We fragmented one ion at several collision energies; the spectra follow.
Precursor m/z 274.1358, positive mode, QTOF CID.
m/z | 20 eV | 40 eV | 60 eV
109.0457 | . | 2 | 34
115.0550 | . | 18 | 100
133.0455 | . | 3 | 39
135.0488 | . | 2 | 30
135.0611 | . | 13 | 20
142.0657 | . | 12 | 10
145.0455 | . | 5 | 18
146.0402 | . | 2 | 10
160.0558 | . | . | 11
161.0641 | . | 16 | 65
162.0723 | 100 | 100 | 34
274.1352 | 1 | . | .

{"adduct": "[M+H]+", "fragments": "162.0723 C10H9FN+; 161.0641 C10H8FN+; 160.0558 C10H7FN+; 146.0402 C9H5FN+; 145.0455 C10H6F+; 142.0657 C10H8N+; 135.0488 C8H6FN+; 133.0455 C9H6F+", "formula": "C15H16FN3O", "smiles": "CC(C)(C#N)C(=O)NCCc1c[nH]c2cc(F)ccc12"}
